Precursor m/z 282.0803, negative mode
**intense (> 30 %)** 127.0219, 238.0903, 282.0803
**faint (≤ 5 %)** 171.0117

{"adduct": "[M-H]-", "candidate_formulas": "C11H19F2NOS2 (-0.1 ppm), C13H17NO4S (-0.9 ppm), C14H10FN5O (+2.3 ppm), C13H15ClFN3O (-4.2 ppm); 13 CHNOPSFCl formulas within 5 ppm", "formula": "C13H17NO4S", "precursor_ion": "C13H16NO4S-", "neutral_losses": "CO2 (carbon dioxide) to 238.0903", "smiles": "COCc1ccsc1C(=O)N1CCCC(C(=O)O)C1", "instrument": "Orbitrap ID-X", "collision_energy": "20% (normalized)"}
